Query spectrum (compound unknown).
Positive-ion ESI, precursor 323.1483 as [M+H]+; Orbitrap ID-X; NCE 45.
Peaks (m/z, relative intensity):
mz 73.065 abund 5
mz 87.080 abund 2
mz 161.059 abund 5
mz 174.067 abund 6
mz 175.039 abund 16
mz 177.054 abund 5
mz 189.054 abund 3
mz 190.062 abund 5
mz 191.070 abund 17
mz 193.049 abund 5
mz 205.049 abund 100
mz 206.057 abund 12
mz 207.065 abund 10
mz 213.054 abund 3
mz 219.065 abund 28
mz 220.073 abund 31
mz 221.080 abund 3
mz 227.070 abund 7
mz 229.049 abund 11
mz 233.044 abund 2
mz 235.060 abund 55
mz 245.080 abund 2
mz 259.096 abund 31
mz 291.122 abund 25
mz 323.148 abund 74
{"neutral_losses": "CH4O (methanol) to 291.122", "formula": "C17H22O6", "smiles": "COc1c(CC(O)C(C)(C)OC)c(OC)cc2oc(=O)ccc12", "name": "6-[(2S)-2-hydroxy-3-methoxy-3-methylbutyl]-5,7-dimethoxychromen-2-one", "reported_from": "Toddalia asiatica"}
